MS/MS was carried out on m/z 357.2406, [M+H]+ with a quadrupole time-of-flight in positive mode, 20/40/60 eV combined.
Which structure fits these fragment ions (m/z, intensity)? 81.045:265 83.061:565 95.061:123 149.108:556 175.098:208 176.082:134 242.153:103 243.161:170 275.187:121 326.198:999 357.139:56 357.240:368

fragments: 326.198 C18H24N5O+, 243.161 C14H19N4+, 176.082 C9H10N3O+, 175.098 C9H11N4+, 149.108 C9H13N2+, 95.061 C5H7N2+, 83.061 C4H7N2+, 81.045 C4H5N2+
neutral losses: CH5N (methylamine) to 326.198
formula: C19H28N6O
groups: lactam, secondary amine, imidazole, pyrazole
smiles: CN1C(=O)CCC(NCc2ccnn2C2CCCC2)C1c1nccn1C
